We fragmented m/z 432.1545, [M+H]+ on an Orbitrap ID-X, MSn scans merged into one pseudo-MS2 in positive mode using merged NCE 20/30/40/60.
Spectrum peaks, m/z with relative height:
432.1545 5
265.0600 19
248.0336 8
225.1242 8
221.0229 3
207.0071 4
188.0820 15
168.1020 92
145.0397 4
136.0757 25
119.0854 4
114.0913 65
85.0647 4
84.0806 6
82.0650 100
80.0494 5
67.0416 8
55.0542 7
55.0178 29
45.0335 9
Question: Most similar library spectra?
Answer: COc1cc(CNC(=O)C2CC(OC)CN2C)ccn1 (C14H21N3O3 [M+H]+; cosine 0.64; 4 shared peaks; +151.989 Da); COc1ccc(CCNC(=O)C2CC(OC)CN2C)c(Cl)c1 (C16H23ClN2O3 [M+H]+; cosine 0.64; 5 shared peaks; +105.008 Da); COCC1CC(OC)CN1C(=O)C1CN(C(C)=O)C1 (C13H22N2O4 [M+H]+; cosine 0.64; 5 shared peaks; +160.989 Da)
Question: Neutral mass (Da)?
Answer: 431.1473
Question: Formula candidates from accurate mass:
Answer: C19H22ClN7O3 (-0.1 ppm), C17H24ClF2N7S (+0.4 ppm), C16H26Cl2F3N5O (+1.3 ppm), C15H23FN7O5P (-2.3 ppm); 96 CHNOPSFCl formulas within 5 ppm
Question: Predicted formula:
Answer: C19H22ClN7O3
Question: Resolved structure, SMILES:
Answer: C=CC(=O)N1CC(COc2nc(Nc3cnn(C)c3)nc3[nH]cc(Cl)c23)C(OC)C1
